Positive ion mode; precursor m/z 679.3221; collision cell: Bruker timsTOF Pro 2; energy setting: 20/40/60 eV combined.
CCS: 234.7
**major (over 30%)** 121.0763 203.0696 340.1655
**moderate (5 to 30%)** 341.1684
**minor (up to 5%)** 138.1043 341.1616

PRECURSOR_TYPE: [2M+H]+
Formula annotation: C19H21N3O3
Proposed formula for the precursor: C38H43N6O6+
Structure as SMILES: O=C(NC1CCc2cn[nH]c2C1)C1CC1c1ccc2c(c1)OCCO2
